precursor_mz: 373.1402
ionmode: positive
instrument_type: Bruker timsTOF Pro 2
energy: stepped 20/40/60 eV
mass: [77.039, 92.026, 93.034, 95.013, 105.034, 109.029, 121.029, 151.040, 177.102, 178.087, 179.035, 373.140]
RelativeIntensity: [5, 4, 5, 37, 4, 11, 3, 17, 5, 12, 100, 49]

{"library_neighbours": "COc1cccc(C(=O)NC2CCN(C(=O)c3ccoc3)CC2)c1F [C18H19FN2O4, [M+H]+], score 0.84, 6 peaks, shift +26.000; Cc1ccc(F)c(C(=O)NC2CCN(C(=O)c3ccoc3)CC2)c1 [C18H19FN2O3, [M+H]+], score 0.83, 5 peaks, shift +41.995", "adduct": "[M+H]+", "neutral_mass": "372.1321", "formula": "C19H20N2O6", "diagnostic_ions": "105.034 = benzoyl, 77.039 = phenyl", "rdbe": "11", "groups": "carboxylic acid; amide; benzene ring; piperidine; furan", "name": "2-(3-{[1-(furan-3-carbonyl)piperidin-4-yl]carbamoyl}phenoxy)acetic acid", "smiles": "O=C(O)COc1cccc(C(=O)NC2CCN(C(=O)c3ccoc3)CC2)c1"}
